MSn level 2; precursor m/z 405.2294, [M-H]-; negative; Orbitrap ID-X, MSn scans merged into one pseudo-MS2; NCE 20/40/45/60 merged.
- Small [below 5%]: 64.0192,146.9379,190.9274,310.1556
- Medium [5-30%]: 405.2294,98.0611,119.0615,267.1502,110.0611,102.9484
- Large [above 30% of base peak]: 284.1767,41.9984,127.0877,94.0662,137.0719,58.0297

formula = C24H30N4O2
name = 1-(3,5-DIMETHYL-1H-PYRROLE-2-CARBONYL)-N-[2-(5-METHYL-1H-INDOL-3-YL)ETHYL]PIPERIDINE-3-CARBOXAMIDE
smiles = Cc1ccc2[nH]cc(CCNC(=O)C3CCCN(C(=O)c4[nH]c(C)cc4C)C3)c2c1
